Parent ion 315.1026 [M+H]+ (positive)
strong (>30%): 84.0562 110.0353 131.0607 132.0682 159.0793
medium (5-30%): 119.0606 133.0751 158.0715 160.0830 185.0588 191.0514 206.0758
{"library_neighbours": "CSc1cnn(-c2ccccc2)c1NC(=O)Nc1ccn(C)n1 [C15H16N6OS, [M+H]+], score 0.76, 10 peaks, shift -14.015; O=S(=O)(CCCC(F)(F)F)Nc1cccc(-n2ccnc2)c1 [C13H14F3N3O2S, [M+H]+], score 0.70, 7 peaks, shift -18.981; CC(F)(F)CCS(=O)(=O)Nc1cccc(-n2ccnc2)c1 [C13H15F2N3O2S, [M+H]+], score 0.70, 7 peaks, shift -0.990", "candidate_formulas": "C14H14N6OS (+1.1 ppm), C21H14O3 (+3.3 ppm), C8H17Cl2FN8 (+5.1 ppm); 60 CHNOPSFCl formulas within 10 ppm", "formula": "C14H14N6OS", "fragments": "206.0758 C10H12N3S+, 158.0715 C9H8N3+, 110.0353 C4H4N3O+, 84.0562 C3H6N3+", "smiles": "CSc1cnn(-c2ccccc2)c1NC(=O)Nc1cc[nH]n1", "name": "3-[4-(methylsulfanyl)-1-phenyl-1H-pyrazol-5-yl]-1-(1H-pyrazol-3-yl)urea", "instrument": "Bruker timsTOF Pro 2", "collision_energy": "40 eV", "ccs": "175.9"}
